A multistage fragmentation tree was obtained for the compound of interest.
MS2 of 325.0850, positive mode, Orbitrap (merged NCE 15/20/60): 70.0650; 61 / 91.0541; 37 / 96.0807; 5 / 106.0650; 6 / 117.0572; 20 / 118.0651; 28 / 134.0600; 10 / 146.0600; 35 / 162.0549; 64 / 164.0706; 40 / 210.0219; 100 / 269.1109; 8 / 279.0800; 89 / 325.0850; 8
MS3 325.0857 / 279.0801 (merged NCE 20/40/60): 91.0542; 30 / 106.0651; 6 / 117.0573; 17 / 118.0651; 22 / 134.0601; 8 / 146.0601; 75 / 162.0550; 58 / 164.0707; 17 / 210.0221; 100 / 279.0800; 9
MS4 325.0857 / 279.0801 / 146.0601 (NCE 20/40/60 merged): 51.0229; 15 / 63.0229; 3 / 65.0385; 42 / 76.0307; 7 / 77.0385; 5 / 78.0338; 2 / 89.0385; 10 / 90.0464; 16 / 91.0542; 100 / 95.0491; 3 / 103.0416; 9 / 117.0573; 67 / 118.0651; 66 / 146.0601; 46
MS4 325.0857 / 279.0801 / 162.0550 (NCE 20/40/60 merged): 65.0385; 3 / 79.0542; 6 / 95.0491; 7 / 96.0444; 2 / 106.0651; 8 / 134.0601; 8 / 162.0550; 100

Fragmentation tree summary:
C14H17N2O5S+, minus CH2O2 gives C13H15N2O3S+, minus C4H7NO2S gives C9H8NO+
{"adduct": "[M+H]+", "formula": "C14H16N2O5S", "smiles": "CN1C(=O)Cc2cc(S(=O)(=O)N3CCCC3C(=O)O)ccc21"}
